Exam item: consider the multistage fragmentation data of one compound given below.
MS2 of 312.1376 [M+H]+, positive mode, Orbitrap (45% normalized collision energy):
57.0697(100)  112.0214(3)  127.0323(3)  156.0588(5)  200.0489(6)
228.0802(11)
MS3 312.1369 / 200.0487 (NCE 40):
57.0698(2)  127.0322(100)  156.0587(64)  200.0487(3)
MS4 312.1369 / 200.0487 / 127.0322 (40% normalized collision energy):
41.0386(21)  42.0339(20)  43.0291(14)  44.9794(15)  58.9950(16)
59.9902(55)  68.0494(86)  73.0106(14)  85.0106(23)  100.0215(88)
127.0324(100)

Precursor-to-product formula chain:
C14H22N3O3S+, minus C7H12O gives C7H10N3O2S+, minus C2H3NO2 gives C5H7N2S+
Which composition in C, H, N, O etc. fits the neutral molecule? C14H21N3O3S. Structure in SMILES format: CCOC(=O)N1CCc2nc(NC(=O)C(C)(C)C)sc2C1.
